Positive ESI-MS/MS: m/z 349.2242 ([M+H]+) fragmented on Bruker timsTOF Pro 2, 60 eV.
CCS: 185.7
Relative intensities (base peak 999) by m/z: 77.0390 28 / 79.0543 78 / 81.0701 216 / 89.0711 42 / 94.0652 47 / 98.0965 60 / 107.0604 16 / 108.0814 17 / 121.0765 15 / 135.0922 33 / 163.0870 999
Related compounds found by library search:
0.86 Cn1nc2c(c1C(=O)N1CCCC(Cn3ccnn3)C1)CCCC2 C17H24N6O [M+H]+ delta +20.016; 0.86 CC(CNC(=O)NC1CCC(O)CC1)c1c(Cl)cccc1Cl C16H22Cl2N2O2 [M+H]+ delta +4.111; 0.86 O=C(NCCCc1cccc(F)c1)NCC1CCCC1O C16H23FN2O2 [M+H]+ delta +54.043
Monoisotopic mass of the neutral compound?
348.2161
Which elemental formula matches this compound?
C18H28N4O3
Which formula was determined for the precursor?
C18H29N4O3+
Fragment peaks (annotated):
163.0870 C9H11N2O+; 135.0922 C8H11N2+; 98.0965 C6H12N+; 94.0652 C6H8N+; 89.0711 C3H9N2O+; 81.0701 C6H9+; 79.0543 C6H7+
Annotation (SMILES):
CCNC(=O)NC1CCC(OC(=O)c2nc(C)n3c2CCCC3)CC1
Name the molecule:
4-[(ethylcarbamoyl)amino]cyclohexyl 3-methyl-5H,6H,7H,8H-imidazo[1,5-a]pyridine-1-carboxylate
